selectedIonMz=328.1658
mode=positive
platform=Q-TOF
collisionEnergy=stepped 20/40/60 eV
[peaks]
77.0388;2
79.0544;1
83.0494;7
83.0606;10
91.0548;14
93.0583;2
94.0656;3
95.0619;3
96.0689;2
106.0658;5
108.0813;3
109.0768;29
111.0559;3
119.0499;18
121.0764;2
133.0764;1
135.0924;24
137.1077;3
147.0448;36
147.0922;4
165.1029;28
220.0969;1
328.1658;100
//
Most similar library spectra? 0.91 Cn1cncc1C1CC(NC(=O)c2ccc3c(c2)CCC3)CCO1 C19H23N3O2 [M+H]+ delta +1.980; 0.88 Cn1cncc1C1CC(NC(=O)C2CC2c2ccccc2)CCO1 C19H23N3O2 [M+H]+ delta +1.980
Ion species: [M+H]+
Formulas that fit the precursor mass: C18H21N3O3 (+0.7 ppm), C11H21N9OS (-1.4 ppm), C12H22N7O2P (+3.9 ppm); 37 CHNOPSFCl formulas within 10 ppm
MolecularFormula: C18H21N3O3
Assign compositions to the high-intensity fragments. 165.1029 C9H13N2O+, 147.0448 C9H7O2+, 135.0924 C8H11N2+, 119.0499 C8H7O+, 109.0768 C6H9N2+
Anything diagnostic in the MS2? 91.0548 = benzyl/tropylium
Name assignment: N-[2-(1-methyl-1H-imidazol-5-yl)oxan-4-yl]-1,3-dihydro-2-benzofuran-5-carboxamide
SMILES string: Cn1cncc1C1CC(NC(=O)c2ccc3c(c2)COC3)CCO1
